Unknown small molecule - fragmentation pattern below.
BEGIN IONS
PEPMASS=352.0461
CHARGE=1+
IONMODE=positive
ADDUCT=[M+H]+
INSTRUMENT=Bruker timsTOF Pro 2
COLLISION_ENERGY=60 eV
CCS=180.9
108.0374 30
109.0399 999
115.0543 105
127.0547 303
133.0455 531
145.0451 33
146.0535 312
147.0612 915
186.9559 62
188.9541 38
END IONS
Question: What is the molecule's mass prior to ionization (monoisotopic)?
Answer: 351.0383
Question: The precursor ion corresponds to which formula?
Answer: C15H16BrFN3O+
Question: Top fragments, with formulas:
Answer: 147.0612 C10H8F+; 133.0455 C9H6F+; 109.0399 C5H5N2O+
Question: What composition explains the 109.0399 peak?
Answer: C5H5N2O+
Question: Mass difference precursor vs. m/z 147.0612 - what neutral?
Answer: C5H8BrN3O
Question: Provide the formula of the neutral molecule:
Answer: C15H15BrFN3O
Question: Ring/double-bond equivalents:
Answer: 9
Question: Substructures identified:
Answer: amide; benzene ring; pyrazole; aryl fluoride; aryl bromide
Question: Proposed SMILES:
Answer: Cc1cc(C(=O)NC2CC(c3ccc(F)c(Br)c3)C2)[nH]n1
